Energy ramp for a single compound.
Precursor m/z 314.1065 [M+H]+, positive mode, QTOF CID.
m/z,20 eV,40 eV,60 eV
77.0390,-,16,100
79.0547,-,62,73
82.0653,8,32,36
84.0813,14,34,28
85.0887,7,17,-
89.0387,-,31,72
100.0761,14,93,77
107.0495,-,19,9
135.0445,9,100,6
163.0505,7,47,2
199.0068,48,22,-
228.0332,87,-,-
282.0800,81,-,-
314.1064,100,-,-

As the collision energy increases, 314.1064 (C14H20NO5S+) gives way to 77.0390 (C6H5+) as the dominant ion.
Top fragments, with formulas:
282.0800 C13H16NO4S+; 228.0332 C9H10NO4S+; 199.0068 C8H7O4S+; 107.0495 C7H7O+; 100.0761 C5H10NO+; 89.0387 C7H5+; 85.0887 C5H11N+; 84.0813 C5H10N+
Proposed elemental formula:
C14H19NO5S
Proposed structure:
c1(S(=O)(=O)N2CCC(OC)CC2)ccc(CC(=O)O)cc1
